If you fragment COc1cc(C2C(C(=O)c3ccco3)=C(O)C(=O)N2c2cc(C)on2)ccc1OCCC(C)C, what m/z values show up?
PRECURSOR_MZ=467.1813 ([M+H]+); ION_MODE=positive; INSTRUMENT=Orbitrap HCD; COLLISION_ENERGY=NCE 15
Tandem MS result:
30-100%: [273.0504 [C13H9N2O5+]]
5-30%: [195.0396 [C8H7N2O4+]	245.0554 [C12H9N2O4+]	341.1384 [C20H21O5+]]
0-5%: [177.0293 [C8H5N2O3+]]
